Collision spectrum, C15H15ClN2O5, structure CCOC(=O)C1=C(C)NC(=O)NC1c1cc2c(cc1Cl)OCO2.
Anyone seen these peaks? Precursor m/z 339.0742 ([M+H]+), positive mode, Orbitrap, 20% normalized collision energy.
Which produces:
intense: m/z 232.060 [C12H10NO4+], 250.026 [C12H9ClNO3+], 260.091 [C14H14NO4+], 296.069 [C14H15ClNO4+], 339.073 [C15H16ClN2O5+]
moderate: m/z 209.995 [C9H5ClNO3+], 214.049 [C12H8NO3+], 233.000 [C12H6ClO3+], 251.010 [C12H8ClO4+], 279.041 [C14H12ClO4+], 293.032 [C13H10ClN2O4+], 322.047 [C15H13ClNO5+]
faint: m/z 276.005 [C13H7ClNO4+]
